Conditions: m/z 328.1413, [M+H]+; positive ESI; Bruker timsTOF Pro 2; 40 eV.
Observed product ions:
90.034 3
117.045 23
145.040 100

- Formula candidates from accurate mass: C16H17N5O3 (+2.7 ppm), C14H14FN9 (-4.9 ppm), C13H27ClNO4P (-7.9 ppm); 41 CHNOPSFCl formulas within 10 ppm
- Deduce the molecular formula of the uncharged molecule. C16H17N5O3
- Fragment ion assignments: 145.040 C8H5N2O+, 117.045 C7H5N2+
- What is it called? (2R,6R)-2-methyl-6-(3-methyl-1,2,4-oxadiazol-5-yl)-4-{1H-pyrrolo[2,3-b]pyridine-2-carbonyl}morpholine
- Candidate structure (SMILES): Cc1noc(C2CN(C(=O)c3cc4cccnc4[nH]3)CC(C)O2)n1
